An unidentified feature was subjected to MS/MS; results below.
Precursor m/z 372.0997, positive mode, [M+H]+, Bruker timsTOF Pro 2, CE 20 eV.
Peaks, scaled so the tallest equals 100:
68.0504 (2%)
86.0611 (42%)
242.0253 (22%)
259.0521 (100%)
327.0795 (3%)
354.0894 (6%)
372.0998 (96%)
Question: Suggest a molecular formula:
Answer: C16H16F3N3O2S
Question: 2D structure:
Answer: O=C(NCc1csc(-c2ccc(C(F)(F)F)cc2)n1)C1CC(O)CN1
